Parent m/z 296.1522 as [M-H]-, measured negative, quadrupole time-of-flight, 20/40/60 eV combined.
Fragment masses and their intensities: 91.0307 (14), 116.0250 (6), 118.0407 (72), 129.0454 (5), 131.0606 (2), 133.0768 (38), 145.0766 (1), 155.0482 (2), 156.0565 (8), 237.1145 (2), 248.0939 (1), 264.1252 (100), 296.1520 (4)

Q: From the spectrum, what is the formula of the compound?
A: C16H19N5O
Q: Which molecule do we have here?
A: 6-[(2S,4R)-2-(4,5-dimethyl-1H-imidazol-2-yl)-4-methoxypyrrolidin-1-yl]pyridine-3-carbonitrile
Q: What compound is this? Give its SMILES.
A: c1(C2CC(OC)CN2c2ccc(C#N)cn2)nc(C)c(C)[nH]1
